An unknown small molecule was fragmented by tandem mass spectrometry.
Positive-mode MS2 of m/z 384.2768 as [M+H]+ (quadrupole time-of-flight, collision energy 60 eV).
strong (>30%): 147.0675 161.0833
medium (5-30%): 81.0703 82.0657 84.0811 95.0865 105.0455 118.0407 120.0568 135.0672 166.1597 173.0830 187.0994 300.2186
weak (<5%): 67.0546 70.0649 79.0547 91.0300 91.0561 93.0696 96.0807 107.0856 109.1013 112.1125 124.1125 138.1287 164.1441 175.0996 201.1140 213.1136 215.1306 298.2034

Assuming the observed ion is [M+H]+, M is 384.2768 - 1.0073 = 383.2695 Da.
10 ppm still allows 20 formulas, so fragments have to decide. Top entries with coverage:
C20H38N3O2P -1.7 ppm, 98%
C21H38ClN3O -2.1 ppm, 91%
C22H33N5O +2.6 ppm, 100%
C21H37NO5 +6.1 ppm, 92%
Fragment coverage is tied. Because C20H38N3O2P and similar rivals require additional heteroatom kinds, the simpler C22H33N5O is chosen (+2.6 ppm; RDBE 9).
Can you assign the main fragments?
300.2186 C17H26N5+, loss of C5H8O
166.1597 C11H20N+, loss of C11H14N4O
161.0833 C8H9N4+, loss of C14H25NO
147.0675 C7H7N4+, loss of C15H27NO
135.0672 C6H7N4+, loss of C16H27NO
84.0811 C5H10N+, loss of C17H24N4O; tetrahydropyridinium (piperidine type)
81.0703 C6H9+, loss of C16H25N5O
Fragment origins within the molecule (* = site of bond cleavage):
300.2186 *N1CCC(C2CCCN(c3nc(C)cc(C#N)n3)CC2)CC1
135.0672 *N(*)c1nc(C)cc(C#N)n1
84.0811 *C1CCN(*)CC1
Solution: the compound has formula C22H33N5O and SMILES CCC(C)C(=O)N1CCC(C2CCCN(c3nc(C)cc(C#N)n3)CC2)CC1.
